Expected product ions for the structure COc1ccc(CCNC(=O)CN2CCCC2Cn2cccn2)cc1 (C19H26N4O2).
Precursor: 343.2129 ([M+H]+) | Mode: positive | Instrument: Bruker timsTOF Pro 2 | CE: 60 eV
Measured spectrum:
68.049  4% [C4H6N+] | 69.070  3% [C5H9+] | 77.038  4% [C6H5+] | 79.054  7% [C6H7+] | 80.051  5% [C5H6N+] | 81.057  5% [C5H7N+] | 84.081  6% [C5H10N+] | 94.065  4% [C6H8N+] | 96.081  100% [C6H10N+] | 103.054  5% [C8H7+] | 105.070  11% [C8H9+] | 112.076  3% [C6H10NO+] | 120.057  3% [C6H6N3+] | 121.065  6% [C8H9O+] | 135.081  17% [C9H11O+]
